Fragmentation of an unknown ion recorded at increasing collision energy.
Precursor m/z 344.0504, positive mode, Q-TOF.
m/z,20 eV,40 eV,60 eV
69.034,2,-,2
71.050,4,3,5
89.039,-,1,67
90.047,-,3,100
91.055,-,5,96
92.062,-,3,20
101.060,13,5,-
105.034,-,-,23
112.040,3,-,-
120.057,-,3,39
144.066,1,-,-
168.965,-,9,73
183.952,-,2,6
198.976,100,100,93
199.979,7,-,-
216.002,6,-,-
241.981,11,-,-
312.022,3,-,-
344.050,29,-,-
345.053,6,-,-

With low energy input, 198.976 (C8H8BrO+) is the prominent product ion; with high energy input, 90.047 (C7H6+) is.
Adduct	[M+H]+
Fragments	241.981 C9H9BrNO2+, 198.976 C8H8BrO+, 168.965 C7H6Br+, 120.057 C8H8O+, 105.034 C7H5O+, 101.060 C5H9O2+, 92.062 C7H8+, 91.055 C7H7+
Formula	C14H18BrNO4
Smiles	COc1cc(Br)cc(CNC(=O)C2(OC)CCOC2)c1
